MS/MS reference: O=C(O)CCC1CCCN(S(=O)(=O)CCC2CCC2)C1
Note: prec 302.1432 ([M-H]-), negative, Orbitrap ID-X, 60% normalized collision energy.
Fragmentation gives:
<productMz>63.9619 64.9697 79.9809 156.1023</productMz>
<abundance>100 39 6 40</abundance>
